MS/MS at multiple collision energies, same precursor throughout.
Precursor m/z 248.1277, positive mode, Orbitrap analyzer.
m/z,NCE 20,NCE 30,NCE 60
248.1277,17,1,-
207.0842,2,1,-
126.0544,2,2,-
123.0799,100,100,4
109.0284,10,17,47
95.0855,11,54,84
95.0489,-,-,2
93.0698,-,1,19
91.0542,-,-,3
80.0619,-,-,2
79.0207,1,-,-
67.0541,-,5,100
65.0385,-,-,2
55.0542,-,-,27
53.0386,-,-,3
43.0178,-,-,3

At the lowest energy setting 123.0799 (C8H11O+) is the base peak; at the highest, 67.0541 (C5H7+) is.
adduct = [M+H-H2O]+
formula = C14H19NO4
smiles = Cc1occc1C(=O)NC1CCCCCC1C(=O)O
